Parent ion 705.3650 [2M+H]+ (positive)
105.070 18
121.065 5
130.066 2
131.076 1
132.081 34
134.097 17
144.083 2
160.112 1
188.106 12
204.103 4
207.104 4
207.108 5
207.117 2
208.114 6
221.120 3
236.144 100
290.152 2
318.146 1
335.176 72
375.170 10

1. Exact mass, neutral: 352.1787
2. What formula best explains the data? C21H24N2O3
3. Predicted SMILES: CCc1ccccc1N1CC(C(=O)NCc2cccc(CO)c2)CC1=O
4. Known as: 1-(2-ethylphenyl)-N-{[3-(hydroxymethyl)phenyl]methyl}-5-oxopyrrolidine-3-carboxamide
5. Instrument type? Bruker timsTOF Pro 2
6. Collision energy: 60 eV
7. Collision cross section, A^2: 259.4
